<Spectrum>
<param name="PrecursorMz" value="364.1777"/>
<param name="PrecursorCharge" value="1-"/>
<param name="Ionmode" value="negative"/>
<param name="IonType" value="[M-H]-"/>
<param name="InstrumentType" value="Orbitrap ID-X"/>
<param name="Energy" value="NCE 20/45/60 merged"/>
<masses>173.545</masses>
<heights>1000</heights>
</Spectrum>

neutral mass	365.1852
formula	C20H23N5O2
